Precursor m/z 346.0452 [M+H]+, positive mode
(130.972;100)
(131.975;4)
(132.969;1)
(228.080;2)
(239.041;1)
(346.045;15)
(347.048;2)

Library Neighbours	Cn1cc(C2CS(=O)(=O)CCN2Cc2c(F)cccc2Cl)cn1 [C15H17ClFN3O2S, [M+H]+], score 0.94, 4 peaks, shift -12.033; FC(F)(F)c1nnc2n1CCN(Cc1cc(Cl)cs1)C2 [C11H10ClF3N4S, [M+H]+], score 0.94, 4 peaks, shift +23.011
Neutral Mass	345.0372
Formula	C13H16ClN3O2S2
Precursor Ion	C13H17ClN3O2S2+
Fragments	130.972 C5H4ClS+
Groups	sulfone; tertiary amine; thiophene; pyrazole; aryl chloride
Smiles	Cn1cc(C2CS(=O)(=O)CCN2Cc2sccc2Cl)cn1
Instrument	Bruker timsTOF Pro 2
Collision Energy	20 eV
Ccs	174.8
